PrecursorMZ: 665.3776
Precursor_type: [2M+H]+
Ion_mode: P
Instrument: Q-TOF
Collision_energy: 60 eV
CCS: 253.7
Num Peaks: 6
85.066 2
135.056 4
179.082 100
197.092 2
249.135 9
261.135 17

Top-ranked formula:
C17H24N4O3
PRECURSOR_FORMULA:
C34H49N8O6+
Fragment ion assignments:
261.135 C13H17N4O2+, 249.135 C12H17N4O2+, 179.082 C9H11N2O2+
Top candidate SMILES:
c12[nH]nc(C(=O)N(CCC#N)C3CCOCC3)c1CC(C)OC2C
Title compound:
rac-(5R,7S)-N-(2-cyanoethyl)-5,7-dimethyl-N-(oxan-4-yl)-1H,4H,5H,7H-pyrano[3,4-c]pyrazole-3-carboxamide
